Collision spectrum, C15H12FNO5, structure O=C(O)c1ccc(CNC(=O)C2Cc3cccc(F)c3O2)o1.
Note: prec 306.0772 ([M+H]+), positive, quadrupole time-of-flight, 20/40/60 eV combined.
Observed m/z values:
79.0190;0.21  83.0300;0.02  96.0451;0.03  97.0293;0.18  109.0291;0.06  109.0456;0.26  122.0241;0.08  125.0239;0.90  137.0403;0.13  194.0615;0.04  288.0671;1.00  306.0770;0.08
